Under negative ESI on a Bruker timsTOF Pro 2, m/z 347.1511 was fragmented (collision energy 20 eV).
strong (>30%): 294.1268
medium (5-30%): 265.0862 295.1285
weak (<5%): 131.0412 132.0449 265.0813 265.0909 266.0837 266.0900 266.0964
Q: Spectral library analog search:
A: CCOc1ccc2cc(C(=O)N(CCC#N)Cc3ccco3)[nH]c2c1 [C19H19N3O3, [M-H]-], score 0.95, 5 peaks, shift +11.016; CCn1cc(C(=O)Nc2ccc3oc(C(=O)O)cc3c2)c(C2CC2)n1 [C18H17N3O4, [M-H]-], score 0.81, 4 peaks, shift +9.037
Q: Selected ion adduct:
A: [M-H]-
Q: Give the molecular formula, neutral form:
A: C20H20N4O2
Q: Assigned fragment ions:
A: 294.1268 C17H16N3O2-; 265.0862 C15H11N3O2-
Q: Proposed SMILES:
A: CCOc1ccc2cc(C(=O)N(CCC#N)Cc3cccnc3)[nH]c2c1
